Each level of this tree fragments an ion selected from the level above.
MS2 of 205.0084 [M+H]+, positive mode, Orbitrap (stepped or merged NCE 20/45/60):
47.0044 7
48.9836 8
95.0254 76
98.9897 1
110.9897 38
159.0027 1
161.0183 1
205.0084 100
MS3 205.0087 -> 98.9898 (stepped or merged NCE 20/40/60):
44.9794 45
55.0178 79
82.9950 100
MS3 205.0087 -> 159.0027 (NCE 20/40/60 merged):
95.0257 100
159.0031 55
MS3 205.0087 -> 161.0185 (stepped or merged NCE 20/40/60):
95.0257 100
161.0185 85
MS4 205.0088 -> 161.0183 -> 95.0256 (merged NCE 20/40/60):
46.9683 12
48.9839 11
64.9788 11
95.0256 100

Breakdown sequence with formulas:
C7H10O3PS+ -(C3H7O2P)-> C4H3OS+
C7H10O3PS+ -(CH2O2)-> C6H8OPS+
C7H10O3PS+ -(CO2)-> C6H10OPS+
Determine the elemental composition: C7H9O3PS
Which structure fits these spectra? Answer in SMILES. CP(C)(=O)c1ccc(C(=O)O)s1
Annotated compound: 5-(Dimethylphosphoryl)thiophene-2-carboxylic acid
